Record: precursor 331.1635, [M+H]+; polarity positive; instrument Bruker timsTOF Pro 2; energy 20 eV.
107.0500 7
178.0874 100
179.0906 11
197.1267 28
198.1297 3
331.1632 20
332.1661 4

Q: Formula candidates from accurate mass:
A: C19H23FN2S (-1.1 ppm), C13H22F4N2O3 (-1.3 ppm), C16H21F3N2O2 (+2.2 ppm), C13H25F3N2O2S (-8.1 ppm), C19H18N6 (-9.3 ppm); 44 CHNOPSFCl formulas within 10 ppm
Q: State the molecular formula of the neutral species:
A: C16H21F3N2O2
Q: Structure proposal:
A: CC1(C)CN(CC(F)(F)F)CCN1C(=O)Cc1cccc(O)c1
